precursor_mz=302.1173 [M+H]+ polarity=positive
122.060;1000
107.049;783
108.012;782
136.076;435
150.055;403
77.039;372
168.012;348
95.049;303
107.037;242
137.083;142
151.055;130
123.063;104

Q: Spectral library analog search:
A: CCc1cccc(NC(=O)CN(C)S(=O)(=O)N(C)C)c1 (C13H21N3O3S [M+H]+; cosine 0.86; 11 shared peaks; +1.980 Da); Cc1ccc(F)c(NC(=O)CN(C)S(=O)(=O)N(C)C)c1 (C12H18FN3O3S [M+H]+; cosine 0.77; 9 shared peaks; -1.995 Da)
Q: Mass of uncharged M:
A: 301.1096
Q: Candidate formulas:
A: C12H19N3O4S (+1.3 ppm), C11H22Cl2FN3O (-7.9 ppm), C12H16FN3O5 (+8.7 ppm); 44 CHNOPSFCl formulas within 10 ppm
Q: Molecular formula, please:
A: C12H19N3O4S
Q: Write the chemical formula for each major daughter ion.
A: 122.060 C7H8NO+; 108.012 C2H6NO2S+; 107.049 C7H7O+
Q: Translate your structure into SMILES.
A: COc1cccc(NC(=O)CN(C)S(=O)(=O)N(C)C)c1
Q: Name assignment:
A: 2-[(dimethylsulfamoyl)(methyl)amino]-N-(3-methoxyphenyl)acetamide
Q: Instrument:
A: Bruker timsTOF Pro 2
Q: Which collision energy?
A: 40 eV
Q: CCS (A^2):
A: 166.7
